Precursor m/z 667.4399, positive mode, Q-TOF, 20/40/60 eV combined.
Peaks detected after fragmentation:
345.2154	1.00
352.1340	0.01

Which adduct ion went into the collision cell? [2M+Na]+. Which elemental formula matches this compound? C18H30N2O3. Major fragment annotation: 345.2154 C18H30N2NaO3+.
